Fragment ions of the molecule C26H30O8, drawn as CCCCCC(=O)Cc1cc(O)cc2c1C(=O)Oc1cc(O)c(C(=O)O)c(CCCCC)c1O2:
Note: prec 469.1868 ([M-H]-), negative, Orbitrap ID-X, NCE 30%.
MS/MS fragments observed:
m/e	Relative intensity
425.1947	100.0
381.2049	86.9
383.1842	68.3
451.1740	21.8
283.1326	18.4
247.0966	11.7
310.1194	11.6
357.2051	9.5
469.1847	8.2
407.1847	6.0
327.1224	5.8
324.1352	5.7
246.0886	4.3
59.0136	3.3
380.1965	3.2
133.1022	2.8
282.1247	2.5
353.2101	2.0
